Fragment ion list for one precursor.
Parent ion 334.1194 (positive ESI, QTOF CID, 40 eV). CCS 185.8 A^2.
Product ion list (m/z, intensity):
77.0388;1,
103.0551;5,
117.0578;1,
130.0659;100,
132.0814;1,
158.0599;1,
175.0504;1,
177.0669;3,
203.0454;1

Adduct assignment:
[M+H]+
Monoisotopic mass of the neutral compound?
333.1113
Can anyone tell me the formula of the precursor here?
C19H16N3O3+
For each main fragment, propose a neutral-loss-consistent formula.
130.0659 C9H8N+
Which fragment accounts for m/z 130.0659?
C9H8N+
Proposed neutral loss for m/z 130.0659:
C10H8N2O3
Characteristic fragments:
130.0659 = indolylmethyl (quinolinium)
Give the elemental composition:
C19H15N3O3
Degrees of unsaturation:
14
Structural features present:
amide; imide; benzene ring; indole
2D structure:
CN1C(=O)c2ccc(NC(=O)Cc3c[nH]c4ccccc34)cc2C1=O
